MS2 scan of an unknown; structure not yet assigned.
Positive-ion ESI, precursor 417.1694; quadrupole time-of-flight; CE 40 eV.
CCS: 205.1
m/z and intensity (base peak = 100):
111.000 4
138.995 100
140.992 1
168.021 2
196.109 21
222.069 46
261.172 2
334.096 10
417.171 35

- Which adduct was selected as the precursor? [M+H]+
- Mass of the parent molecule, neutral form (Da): 416.1615
- Parent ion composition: C21H26ClN4O3+
- Neutral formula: C21H25ClN4O3
- Groups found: amide, alcohol, aniline nitrogen, benzene ring, piperidine, aryl chloride
- Suggested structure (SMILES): O=C(c1ccc(Cl)cc1)N1CCCC(n2ncc(N3CCC(O)CC3)cc2=O)C1
